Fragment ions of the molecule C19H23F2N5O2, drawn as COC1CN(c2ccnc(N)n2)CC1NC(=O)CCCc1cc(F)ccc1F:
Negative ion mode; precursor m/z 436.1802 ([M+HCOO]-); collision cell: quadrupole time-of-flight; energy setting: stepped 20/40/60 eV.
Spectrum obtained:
>30%: 390.1744 [C19H22F2N5O2-] | 5-30%: 159.0678 [C8H7N4-]	176.0944 [C8H10N5-]	218.1044 [C10H12N5O-]	250.1312 [C11H16N5O2-]	358.1479 [C18H18F2N5O-] | <5%: 92.0251 [C4H2N3-]
Ion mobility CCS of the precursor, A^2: 208.2
